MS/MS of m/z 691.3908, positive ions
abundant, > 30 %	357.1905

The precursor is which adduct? [2M+Na]+
Based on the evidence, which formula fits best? C17H26N4O3
Which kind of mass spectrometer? Bruker timsTOF Pro 2
Which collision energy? 40 eV
CCS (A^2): 271.4
